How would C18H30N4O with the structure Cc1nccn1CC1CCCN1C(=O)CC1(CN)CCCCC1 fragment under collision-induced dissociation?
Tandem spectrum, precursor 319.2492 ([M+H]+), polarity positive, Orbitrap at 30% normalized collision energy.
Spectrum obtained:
83.0604	3% (C4H7N2+)
84.0808	100% (C5H10N+)
166.1341	6% (C9H16N3+)
220.1698	13% (C14H22NO+)
237.1964	5% (C14H25N2O+)
319.2493	4% (C18H31N4O+)
